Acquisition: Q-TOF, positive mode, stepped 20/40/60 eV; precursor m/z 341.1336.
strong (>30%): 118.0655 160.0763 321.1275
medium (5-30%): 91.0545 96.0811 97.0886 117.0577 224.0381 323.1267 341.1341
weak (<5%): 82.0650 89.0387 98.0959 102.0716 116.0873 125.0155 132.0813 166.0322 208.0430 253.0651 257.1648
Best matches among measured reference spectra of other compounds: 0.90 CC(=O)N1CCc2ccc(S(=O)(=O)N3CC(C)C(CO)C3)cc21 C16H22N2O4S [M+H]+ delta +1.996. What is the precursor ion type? [M+H]+. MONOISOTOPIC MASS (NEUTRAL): 340.1257. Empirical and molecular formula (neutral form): C16H21FN2O3S. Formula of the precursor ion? C16H22FN2O3S+. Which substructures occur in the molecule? amide, sulfonamide, benzene ring, piperidine. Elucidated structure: CC(=O)N1CCc2ccc(S(=O)(=O)N3CCCC(C)(F)C3)cc21.
